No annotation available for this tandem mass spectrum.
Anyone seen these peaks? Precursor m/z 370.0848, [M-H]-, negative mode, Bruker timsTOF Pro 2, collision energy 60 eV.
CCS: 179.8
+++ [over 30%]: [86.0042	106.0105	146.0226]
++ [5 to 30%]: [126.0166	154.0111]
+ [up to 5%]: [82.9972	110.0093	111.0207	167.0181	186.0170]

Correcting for [M-H]-, the parent compound comes out at 370.0848 + 1.0073 = 371.0921 Da.
131 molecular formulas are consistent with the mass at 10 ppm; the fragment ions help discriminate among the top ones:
C18H14FN3O5 +0.9 ppm, 100%
C16H16F3N3O2S +1.5 ppm, 100%
C14H13N9O2S +2.1 ppm, 100%
C15H15F2N3O6 -2.2 ppm, 100%
Tied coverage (C16H16F3N3O2S / C18H14FN3O5). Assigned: C16H16F3N3O2S | +1.5 ppm | RDBE 9
Breaking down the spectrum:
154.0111 C7H2F2NO-, loss of C9H13FN2OS
146.0226 C6H3F3N-, loss of C10H12N2O2S
126.0166 C6H2F2N-, loss of C10H13FN2O2S
These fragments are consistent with 2-[methyl({[(2,3,4-trifluorophenyl)carbamoyl]methyl})amino]-N-[(thiophen-2-yl)methyl]acetamide, C16H16F3N3O2S (C(NC(=O)CN(C)CC(=O)Nc1ccc(F)c(F)c1F)c1cccs1).
